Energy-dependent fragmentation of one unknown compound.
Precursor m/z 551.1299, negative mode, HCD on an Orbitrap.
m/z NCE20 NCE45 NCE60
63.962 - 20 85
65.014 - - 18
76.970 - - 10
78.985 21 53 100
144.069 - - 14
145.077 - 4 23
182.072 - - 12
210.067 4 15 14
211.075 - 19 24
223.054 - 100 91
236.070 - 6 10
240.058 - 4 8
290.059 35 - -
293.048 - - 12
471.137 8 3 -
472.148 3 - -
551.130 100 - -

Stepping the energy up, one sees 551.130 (C26H21F2N6O4S-) lose its lead to 78.985 (CH3O2S-).
Q: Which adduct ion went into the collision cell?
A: [M-H]-
Q: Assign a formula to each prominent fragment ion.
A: 145.077 C9H9N2-; 78.985 CH3O2S-; 65.014 C3HN2-; 63.962 O2S-
Q: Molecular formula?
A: C26H22F2N6O4S
Q: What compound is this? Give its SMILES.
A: O=S(C)(=O)Nc1cc2[nH]c(C(=O)c3cnn(-c4cnc(Oc5c(F)cccc5F)cc4C)c3N)cc2cc1C
